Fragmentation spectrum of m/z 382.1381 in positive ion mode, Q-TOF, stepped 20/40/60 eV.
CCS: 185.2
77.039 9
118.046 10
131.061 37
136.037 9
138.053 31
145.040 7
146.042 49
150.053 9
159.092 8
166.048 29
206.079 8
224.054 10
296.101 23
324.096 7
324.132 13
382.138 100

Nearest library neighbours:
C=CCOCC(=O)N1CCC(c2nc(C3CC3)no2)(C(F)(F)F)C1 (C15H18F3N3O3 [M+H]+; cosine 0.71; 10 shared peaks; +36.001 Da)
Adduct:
[M+H]+
Formulas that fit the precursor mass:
C18H18F3N3O3 (+2.1 ppm), C19H25FNO2PS (-5.1 ppm), C16H20FN5O3S (+9.8 ppm); 116 CHNOPSFCl formulas within 10 ppm
Elemental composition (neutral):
C18H18F3N3O3
Determine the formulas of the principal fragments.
296.101 C14H13F3N3O+, 166.048 C6H7F3NO+, 146.042 C6H6F2NO+, 138.053 C5H7F3N+, 131.061 C8H7N2+
Marker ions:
77.039 = phenyl
What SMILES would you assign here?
C=CCOCC(=O)N1CCC(c2nc(-c3ccccc3)no2)(C(F)(F)F)C1
